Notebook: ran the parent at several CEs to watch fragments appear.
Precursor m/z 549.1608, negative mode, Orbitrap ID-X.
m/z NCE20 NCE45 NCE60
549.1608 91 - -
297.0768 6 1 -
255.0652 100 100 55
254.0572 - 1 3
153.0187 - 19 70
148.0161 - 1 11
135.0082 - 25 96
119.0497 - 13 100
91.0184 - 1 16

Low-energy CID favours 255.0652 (C15H11O4-), whereas high-energy CID favours 119.0497 (C8H7O-).
How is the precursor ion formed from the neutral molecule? [M-H]-
Elemental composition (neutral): C26H30O13
Elucidated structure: O=C(C=Cc1ccc(OC2OC(CO)C(O)C(O)C2OC2OCC(O)(CO)C2O)cc1)c1ccc(O)cc1O
Name: Isoliquiritin apioside
